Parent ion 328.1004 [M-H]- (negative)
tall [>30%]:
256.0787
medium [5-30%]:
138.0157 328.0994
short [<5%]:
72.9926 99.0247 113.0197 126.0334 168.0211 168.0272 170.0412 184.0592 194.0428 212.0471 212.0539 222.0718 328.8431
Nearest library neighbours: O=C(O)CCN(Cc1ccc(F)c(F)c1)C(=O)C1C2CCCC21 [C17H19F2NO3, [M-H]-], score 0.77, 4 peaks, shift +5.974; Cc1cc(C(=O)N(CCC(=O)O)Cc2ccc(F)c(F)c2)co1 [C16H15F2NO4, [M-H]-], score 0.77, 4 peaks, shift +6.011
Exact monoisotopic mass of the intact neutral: 329.1075
What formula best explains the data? C15H17F2NO5
MS2 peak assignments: 256.0787 C12H12F2NO3-; 212.0539 C10H8F2NO2-; 138.0157 C7H2F2N-
Identify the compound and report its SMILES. C(=O)(C1COCCO1)N(CCC(=O)O)Cc1ccc(F)c(F)c1
Instrument: Bruker timsTOF Pro 2
Which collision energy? 20/40/60 eV combined
CCS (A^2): 184.3
